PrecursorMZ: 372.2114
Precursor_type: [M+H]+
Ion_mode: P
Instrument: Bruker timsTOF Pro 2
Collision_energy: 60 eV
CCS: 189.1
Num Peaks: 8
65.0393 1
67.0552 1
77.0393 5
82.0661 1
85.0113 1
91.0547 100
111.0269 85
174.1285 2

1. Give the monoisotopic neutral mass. 371.2031
2. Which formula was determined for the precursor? C21H30N3OS+
3. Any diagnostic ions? 91.0547 = benzyl/tropylium; 77.0393 = phenyl
4. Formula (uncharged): C21H29N3OS
5. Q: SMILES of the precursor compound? c1(C)ccsc1CNC(=O)CN(C)CC1CCN(Cc2ccccc2)C1
